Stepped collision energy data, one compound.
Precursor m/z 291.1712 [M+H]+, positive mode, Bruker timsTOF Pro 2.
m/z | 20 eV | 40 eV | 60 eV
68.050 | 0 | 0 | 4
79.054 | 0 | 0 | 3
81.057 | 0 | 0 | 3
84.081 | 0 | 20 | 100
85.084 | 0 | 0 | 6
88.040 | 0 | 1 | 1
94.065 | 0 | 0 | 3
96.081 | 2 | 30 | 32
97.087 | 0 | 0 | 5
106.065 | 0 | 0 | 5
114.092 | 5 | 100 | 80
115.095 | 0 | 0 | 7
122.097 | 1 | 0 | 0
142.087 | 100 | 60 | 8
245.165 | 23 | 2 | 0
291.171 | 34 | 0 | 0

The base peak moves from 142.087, C7H12NO2+, at the lowest energy to 84.081, C5H10N+, at the highest.
- What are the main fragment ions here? 245.165 C15H21N2O+, 142.087 C7H12NO2+, 114.092 C6H12NO+, 96.081 C6H10N+, 84.081 C5H10N+
- Which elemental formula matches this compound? C16H22N2O3
- Proposed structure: c1cccc(N(CC)C(=O)CN2CCCCC2C(=O)O)c1
